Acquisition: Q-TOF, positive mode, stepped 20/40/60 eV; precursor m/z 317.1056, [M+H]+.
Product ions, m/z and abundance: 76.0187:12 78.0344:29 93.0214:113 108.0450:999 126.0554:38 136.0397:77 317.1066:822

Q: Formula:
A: C17H17ClN2O2
Q: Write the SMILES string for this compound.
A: Clc1ccc2c(c1)CCCCN2C(=O)c1cc(OC)ccn1
